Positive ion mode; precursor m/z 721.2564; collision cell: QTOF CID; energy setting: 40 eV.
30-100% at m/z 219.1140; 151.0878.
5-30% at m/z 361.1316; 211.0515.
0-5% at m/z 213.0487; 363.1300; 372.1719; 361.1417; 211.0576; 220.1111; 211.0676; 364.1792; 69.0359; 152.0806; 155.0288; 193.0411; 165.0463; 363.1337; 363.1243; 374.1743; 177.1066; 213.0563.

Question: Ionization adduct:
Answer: [2M+H]+
Question: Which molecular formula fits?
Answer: C19H21ClN2O3
Question: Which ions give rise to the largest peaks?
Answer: 361.1316 C19H22ClN2O3+
Question: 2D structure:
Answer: CC(=O)Nc1ccc(NC(=O)CCCOc2ccc(Cl)cc2C)cc1
